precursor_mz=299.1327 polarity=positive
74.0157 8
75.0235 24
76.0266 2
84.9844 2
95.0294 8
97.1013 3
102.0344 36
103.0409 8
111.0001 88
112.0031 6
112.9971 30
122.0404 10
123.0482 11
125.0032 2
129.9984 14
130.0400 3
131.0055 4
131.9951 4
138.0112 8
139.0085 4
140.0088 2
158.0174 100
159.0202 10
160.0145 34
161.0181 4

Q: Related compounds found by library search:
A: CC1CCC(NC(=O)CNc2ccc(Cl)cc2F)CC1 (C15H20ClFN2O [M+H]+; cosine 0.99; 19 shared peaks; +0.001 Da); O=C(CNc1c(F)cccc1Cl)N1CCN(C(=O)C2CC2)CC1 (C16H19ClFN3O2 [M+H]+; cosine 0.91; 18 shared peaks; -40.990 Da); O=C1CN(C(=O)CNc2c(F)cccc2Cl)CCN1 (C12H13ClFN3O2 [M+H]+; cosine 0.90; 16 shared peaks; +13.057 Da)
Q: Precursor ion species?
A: [M+H]+
Q: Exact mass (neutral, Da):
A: 298.1248
Q: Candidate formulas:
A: C17H24Cl2 (-0.3 ppm), C15H20ClFN2O (+2.0 ppm), C12H20F2O6 (+8.8 ppm), C16H23FS2 (+9.7 ppm); 31 CHNOPSFCl formulas within 10 ppm
Q: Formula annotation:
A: C15H20ClFN2O
Q: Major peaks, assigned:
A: 158.0174 C7H6ClFN+; 129.9984 C6H4ClF+; 111.0001 C6H4Cl+; 102.0344 C7H4N+; 75.0235 C6H3+
Q: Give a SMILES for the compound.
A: CC1CCCCC1NC(=O)CNc1ccc(Cl)cc1F
Q: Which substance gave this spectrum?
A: 2-[(4-chloro-2-fluorophenyl)amino]-N-(2-methylcyclohexyl)acetamide
Q: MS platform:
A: Bruker timsTOF Pro 2
Q: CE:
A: 60 eV
Q: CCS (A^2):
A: 173.5
